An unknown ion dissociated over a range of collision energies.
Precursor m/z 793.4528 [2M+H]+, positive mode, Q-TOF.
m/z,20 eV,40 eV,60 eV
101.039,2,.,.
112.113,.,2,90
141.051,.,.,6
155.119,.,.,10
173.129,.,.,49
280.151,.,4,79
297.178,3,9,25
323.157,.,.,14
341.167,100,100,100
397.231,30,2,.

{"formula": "C21H30F2N2O3", "smiles": "CC(C)(C)OC(=O)NC1CCN(C(=O)CCc2cc(F)ccc2F)CC1(C)C"}
